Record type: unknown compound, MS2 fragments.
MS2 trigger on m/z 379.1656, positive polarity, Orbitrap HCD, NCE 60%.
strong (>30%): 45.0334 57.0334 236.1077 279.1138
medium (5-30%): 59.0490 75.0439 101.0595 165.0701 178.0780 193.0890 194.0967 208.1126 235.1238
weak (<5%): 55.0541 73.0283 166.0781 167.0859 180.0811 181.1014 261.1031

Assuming [M+H]+, subtracting the adduct gives 379.1656 - 1.0073 = 378.1583 Da for the neutral.
5 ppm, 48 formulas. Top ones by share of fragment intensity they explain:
C13H24FN6O4P +0.7 ppm, 98%
C22H22N2O4 +1.0 ppm, 100%
C12H20F2N8O4 +2.0 ppm, 100%
C16H23N6O3P +3.7 ppm, 100%
Rather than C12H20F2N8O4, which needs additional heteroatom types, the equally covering C22H22N2O4 is selected (+1.0 ppm, RDBE 13).
Reading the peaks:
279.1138 C17H15N2O2+, loss of C5H8O2
235.1238 C16H15N2+, loss of C6H8O4
101.0595 C5H9O2+, loss of C17H14N2O2
75.0439 C3H7O2+, loss of C19H16N2O2
59.0490 C3H7O+, loss of C19H16N2O3
57.0334 C3H5O+, loss of C19H18N2O3
45.0334 C2H5O+, loss of C20H18N2O3
The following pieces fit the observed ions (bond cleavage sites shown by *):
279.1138 *Oc1cc2n(c(=O)n1)CCc1cc(C#CC3CC3)ccc1-2
101.0595 *CC1COCCO1
75.0439 *COCCO*
59.0490 *CCOC*
Correct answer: O=c1nc(OCC2COCCO2)cc2n1CCc1cc(C#CC3CC3)ccc1-2 with formula C22H22N2O4
